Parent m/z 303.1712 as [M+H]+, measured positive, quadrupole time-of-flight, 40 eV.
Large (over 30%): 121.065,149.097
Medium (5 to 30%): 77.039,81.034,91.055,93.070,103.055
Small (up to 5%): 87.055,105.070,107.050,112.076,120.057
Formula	C17H22N2O3
Smiles	CCOc1cccc(C(C)NC(=O)N(C)Cc2ccco2)c1
Name	1-[1-(3-ethoxyphenyl)ethyl]-3-[(furan-2-yl)methyl]-3-methylurea
